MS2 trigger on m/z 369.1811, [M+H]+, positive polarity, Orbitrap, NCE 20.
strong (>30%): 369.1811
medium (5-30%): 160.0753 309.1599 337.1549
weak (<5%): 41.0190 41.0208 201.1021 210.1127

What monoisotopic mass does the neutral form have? 368.1736
Which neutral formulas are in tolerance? C21H24N2O4 (+0.6 ppm), C24H23F3 (-3.7 ppm), C11H25FN8O3S (-4.4 ppm), C14H26F6N2S (+4.7 ppm); 33 CHNOPSFCl formulas within 5 ppm
Q: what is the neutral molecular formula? C21H24N2O4
Which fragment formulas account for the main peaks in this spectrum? 337.1549 C20H21N2O3+, 309.1599 C19H21N2O2+, 160.0753 C10H10NO+
Common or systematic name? Mitraphylline
Translate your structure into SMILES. COC(=O)C1=COC(C)C2CN3CCC4(C(=O)Nc5ccccc54)C3CC12
In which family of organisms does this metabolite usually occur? Rubiaceae
